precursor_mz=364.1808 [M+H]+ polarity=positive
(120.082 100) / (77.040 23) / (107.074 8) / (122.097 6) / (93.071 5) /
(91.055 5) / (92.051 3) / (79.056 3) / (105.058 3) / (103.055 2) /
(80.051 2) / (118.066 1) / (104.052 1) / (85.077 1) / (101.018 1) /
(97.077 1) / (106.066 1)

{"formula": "C17H25N5O2S", "smiles": "n1(C)cc(S(=O)(=O)N2CCN(Cc3ccc(C)nc3C)CC2)nc1C", "instrument": "Bruker timsTOF Pro 2", "collision_energy": "60 eV", "ccs": "185.7"}
